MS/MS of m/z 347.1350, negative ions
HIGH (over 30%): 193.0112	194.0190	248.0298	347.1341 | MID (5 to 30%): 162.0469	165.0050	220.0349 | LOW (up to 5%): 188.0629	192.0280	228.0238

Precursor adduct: [M-H]-. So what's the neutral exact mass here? 348.1420. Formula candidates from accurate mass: C17H21FN4OS (+0.8 ppm), C12H24F3N2O4P (-0.9 ppm), C14H27F3O2S2 (+5.2 ppm); 68 CHNOPSFCl formulas within 10 ppm. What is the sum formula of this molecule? C17H21FN4OS. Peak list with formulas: 248.0298 C11H7FN3OS-, 228.0238 C11H6N3OS-, 220.0349 C10H7FN3S-, 194.0190 C8H5FN3S-, 162.0469 C8H5FN3-. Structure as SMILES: n1c(-c2ccccc2F)n[nH]c1SC(C)C(=O)N1CCC(C)CC1. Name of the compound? 2-{[3-(2-fluorophenyl)-1H-1,2,4-triazol-5-yl]sulfanyl}-1-(4-methylpiperidin-1-yl)propan-1-one. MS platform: Bruker timsTOF Pro 2. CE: stepped 20/40/60 eV. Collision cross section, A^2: 185.1.
